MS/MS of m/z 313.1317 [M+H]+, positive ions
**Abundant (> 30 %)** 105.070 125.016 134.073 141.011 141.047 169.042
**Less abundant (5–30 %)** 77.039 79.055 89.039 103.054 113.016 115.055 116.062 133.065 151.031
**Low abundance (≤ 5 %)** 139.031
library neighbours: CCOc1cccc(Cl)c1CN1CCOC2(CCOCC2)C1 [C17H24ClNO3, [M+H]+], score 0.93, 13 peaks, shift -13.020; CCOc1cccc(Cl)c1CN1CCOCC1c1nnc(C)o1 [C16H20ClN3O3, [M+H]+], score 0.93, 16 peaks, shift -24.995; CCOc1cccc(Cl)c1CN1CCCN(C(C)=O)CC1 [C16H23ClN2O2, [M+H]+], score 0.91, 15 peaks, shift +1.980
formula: C15H21ClN2O3
fragments: 169.042 C9H10ClO+; 141.047 C8H10Cl+; 141.011 C7H6ClO+; 125.016 C7H6Cl+; 105.070 C8H9+
groups: amide, tertiary amine, benzene ring, morpholine, aryl chloride
smiles: CCOc1cccc(Cl)c1CN1CCOC(C(=O)NC)C1
name: 4-[(2-chloro-6-ethoxyphenyl)methyl]-N-methylmorpholine-2-carboxamide
instrument: Bruker timsTOF Pro 2
collision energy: 40 eV
ccs: 170.4
